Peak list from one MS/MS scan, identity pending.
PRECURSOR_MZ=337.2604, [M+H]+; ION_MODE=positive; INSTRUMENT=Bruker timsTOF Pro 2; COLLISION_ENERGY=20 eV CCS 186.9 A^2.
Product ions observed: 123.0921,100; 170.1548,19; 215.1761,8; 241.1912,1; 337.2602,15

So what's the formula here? C18H32N4O2. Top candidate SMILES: Cc1nn(C)cc1C(C)NC(=O)C(C(C)C)N1CC(C)OC(C)C1.
